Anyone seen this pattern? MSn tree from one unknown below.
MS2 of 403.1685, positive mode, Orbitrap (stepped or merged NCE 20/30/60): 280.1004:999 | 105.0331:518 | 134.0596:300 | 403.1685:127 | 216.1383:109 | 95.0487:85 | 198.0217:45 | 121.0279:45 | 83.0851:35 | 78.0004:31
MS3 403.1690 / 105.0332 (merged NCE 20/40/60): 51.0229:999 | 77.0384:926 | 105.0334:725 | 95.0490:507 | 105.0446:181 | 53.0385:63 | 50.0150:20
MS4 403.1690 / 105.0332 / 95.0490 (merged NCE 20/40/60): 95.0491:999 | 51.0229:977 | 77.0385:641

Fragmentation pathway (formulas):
C21H27N2O4S+, minus C14H22N2O3S gives C7H5O+
- Adduct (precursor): [M+H]+
- What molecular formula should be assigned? C21H26N2O4S
- Molecule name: 4-[cyclohexyl(methyl)sulfamoyl]-N-(2-methoxyphenyl)benzamide
- Can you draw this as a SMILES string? COc1ccccc1NC(=O)c1ccc(S(=O)(=O)N(C)C2CCCCC2)cc1
